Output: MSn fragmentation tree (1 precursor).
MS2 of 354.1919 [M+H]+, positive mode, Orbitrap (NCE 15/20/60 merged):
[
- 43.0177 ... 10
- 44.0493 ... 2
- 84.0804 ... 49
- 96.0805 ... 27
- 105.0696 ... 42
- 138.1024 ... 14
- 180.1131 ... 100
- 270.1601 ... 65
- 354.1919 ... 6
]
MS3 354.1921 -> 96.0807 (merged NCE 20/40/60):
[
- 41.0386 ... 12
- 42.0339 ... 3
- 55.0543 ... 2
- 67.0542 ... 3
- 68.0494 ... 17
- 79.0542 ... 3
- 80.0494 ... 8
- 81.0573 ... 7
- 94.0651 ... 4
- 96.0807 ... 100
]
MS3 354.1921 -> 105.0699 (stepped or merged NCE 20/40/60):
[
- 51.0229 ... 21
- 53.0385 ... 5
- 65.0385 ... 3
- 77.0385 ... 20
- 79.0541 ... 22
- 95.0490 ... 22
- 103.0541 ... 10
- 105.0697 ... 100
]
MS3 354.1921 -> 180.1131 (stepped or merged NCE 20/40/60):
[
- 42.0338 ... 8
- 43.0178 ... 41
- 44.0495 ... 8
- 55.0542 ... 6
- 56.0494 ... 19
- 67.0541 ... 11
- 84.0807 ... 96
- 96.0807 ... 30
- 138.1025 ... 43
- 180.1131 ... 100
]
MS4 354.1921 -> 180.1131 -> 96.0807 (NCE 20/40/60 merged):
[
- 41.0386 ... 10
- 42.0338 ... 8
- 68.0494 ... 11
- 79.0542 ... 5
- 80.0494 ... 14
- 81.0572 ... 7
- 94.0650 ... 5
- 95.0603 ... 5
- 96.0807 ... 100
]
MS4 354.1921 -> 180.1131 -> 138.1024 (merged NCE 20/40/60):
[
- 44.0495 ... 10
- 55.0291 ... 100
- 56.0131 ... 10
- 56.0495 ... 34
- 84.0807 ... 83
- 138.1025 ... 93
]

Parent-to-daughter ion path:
C19H24N5O2+ -(C13H14N4O2)-> C6H10N+
C19H24N5O2+ -(C11H15N5O2)-> C8H9+
C19H24N5O2+ -(C10H10N2O)-> C9H14N3O+ -(C3H4N2O)-> C6H10N+
C19H24N5O2+ -(C10H10N2O)-> C9H14N3O+ -(C2H2O)-> C7H12N3+
Formula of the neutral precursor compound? C19H23N5O2. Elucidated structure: Cc1ccc(Cc2noc(CN3CCCCC3c3nc(C)no3)n2)cc1.
